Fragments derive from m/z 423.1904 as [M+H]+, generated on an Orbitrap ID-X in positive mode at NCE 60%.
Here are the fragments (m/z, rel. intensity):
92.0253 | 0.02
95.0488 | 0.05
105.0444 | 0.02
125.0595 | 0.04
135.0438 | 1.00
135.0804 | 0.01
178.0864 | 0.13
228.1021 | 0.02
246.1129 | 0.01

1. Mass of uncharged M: 422.1842
2. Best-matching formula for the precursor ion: C24H27N2O5+
3. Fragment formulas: 178.0864 C10H12NO2+, 135.0438 C8H7O2+, 125.0595 C7H9O2+, 95.0488 C6H7O+
4. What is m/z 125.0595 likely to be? C7H9O2+
5. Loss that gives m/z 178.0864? C14H15NO3
6. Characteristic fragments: 135.0438 = methylenedioxybenzyl or methoxybenzoyl
7. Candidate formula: C24H26N2O5
8. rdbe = 13
9. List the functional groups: amide, methoxy, benzene ring
10. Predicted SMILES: COc1ccc(C(=O)N2CCn3cccc3C2c2cc(OC)c(OC)c(OC)c2)cc1
